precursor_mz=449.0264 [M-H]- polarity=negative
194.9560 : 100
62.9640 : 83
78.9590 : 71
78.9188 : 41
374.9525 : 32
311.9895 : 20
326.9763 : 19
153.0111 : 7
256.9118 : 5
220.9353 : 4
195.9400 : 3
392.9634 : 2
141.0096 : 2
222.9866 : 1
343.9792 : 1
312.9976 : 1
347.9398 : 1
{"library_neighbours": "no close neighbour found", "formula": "C19H20BrN2O4P", "fragments": "374.9525 C15H9BrN2O3P-, 220.9353 C8H2BrN2O-, 194.9560 C7H4BrN2-, 78.9590 O3P-, 78.9188 Br-", "diagnostic_ions": "78.9590 = metaphosphate; 78.9188 = bromide", "class": "Benzene and substituted derivatives / Anilides", "smiles": "CCOP(=O)(Cc1ccc(C(=O)Nc2ccc(Br)cc2C#N)cc1)OCC", "name": "Ibrolipim", "instrument": "Orbitrap ID-X", "collision_energy": "NCE 60%"}
